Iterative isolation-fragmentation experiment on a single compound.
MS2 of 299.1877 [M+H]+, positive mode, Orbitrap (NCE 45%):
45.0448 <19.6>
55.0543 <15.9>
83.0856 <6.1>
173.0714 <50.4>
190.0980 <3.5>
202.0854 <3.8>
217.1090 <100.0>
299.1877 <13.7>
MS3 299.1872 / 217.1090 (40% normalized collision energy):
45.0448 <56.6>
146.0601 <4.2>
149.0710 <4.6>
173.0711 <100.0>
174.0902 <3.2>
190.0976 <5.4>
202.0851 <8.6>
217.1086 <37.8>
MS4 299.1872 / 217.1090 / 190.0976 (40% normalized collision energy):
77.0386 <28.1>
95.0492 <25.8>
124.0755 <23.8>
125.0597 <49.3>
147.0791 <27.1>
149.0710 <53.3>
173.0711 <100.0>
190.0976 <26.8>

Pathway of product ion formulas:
C17H23N4O+, minus C6H10 gives C11H13N4O+, minus CHN gives C10H12N3O+
Formula	C17H22N4O
Smiles	n1cnc(Nc2ccc(OC)cc2)cc1NC1CCCCC1
Name	VUT-MK142
